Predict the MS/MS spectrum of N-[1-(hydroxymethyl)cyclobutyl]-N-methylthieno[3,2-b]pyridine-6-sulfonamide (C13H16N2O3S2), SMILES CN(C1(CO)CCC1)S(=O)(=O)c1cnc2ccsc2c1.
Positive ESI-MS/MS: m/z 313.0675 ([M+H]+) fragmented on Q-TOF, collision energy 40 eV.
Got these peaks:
- m/z 124.0221 | abundance 5
- m/z 134.0065 | abundance 12 | ann C7H4NS+
- m/z 135.0146 | abundance 35 | ann C7H5NS+
- m/z 136.0223 | abundance 48 | ann C7H6NS+
- m/z 151.0095 | abundance 8
- m/z 152.0169 | abundance 18
- m/z 199.9843 | abundance 20 | ann C7H6NO2S2+
- m/z 229.0110 | abundance 100 | ann C8H9N2O2S2+
Collision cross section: 167.6
